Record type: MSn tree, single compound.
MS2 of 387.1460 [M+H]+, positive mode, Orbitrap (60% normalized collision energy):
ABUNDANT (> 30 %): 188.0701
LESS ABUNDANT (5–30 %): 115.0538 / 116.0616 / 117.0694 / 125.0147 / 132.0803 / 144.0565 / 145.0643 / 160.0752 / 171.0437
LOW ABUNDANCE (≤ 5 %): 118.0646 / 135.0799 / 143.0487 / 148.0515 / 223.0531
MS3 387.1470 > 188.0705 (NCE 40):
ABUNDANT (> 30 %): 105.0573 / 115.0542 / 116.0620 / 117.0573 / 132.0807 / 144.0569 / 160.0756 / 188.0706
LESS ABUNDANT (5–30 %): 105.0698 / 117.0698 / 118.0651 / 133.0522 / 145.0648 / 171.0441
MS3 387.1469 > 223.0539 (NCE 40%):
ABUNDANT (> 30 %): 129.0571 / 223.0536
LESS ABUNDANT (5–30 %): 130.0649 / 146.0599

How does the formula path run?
C21H24ClN2O3+ -(C10H14ClNO)-> C11H10NO2+
- State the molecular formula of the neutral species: C21H23ClN2O3
- Output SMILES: C(CO)CN(Cc1cccc(Cl)c1)C(=O)c1ccc2c(c1)CCCC(=O)N2
